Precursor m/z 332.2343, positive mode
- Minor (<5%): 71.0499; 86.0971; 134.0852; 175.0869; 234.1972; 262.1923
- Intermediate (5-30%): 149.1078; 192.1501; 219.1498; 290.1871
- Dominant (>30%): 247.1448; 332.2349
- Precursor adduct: [M+H]+
- Which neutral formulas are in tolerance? C12H29N9S (+1.1 ppm), C19H29N3O2 (+3.2 ppm), C16H30F5N (-8.5 ppm); 13 CHNOPSFCl formulas within 10 ppm
- Which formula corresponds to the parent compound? C19H29N3O2
- Identify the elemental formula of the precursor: C19H30N3O2+
- What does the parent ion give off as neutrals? C3H6 (propene) to 290.1871
- Which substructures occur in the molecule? amide, tertiary amine, aniline nitrogen, benzene ring, piperazine
- Translate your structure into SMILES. Cc1cc(NC(=O)C2CCCO2)cc(N2CCN(C(C)C)CC2)c1
- MS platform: Bruker timsTOF Pro 2
- Collision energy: stepped 20/40/60 eV
- Collision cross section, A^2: 186.1
